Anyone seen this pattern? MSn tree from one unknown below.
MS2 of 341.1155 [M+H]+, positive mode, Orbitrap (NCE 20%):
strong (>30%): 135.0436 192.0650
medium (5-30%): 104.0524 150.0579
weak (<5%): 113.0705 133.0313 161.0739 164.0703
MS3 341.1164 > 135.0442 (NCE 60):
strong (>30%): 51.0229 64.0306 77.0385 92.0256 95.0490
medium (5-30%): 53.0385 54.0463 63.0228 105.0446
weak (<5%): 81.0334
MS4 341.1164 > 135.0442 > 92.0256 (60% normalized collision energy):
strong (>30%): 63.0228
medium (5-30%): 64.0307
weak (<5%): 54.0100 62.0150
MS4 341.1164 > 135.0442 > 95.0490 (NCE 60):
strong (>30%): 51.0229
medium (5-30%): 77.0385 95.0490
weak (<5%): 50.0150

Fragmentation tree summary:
C15H21N2O5S+ -(C7H14N2O3S)-> C8H7O2+ -(C2H3O)-> C6H4O+
C15H21N2O5S+ -(C7H14N2O3S)-> C8H7O2+ -(C2O)-> C6H7O+
Proposed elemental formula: C15H20N2O5S
Translate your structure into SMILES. C(CCSC)(NC(=O)CNC(=O)c1ccc(OC)cc1)C(=O)O
